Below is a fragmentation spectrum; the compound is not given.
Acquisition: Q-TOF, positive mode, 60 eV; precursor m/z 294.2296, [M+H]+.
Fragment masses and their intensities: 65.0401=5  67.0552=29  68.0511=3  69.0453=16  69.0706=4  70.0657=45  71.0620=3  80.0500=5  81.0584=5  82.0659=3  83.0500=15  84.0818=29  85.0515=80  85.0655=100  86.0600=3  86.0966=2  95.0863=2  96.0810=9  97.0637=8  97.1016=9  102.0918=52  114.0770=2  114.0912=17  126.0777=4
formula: C15H27N5O
name: 4-methyl-N-[(2-methyl-2H-1,2,3,4-tetrazol-5-yl)methyl]-N-[(oxolan-2-yl)methyl]cyclohexan-1-amine
smiles: CC1CCC(N(Cc2nnn(C)n2)CC2CCCO2)CC1
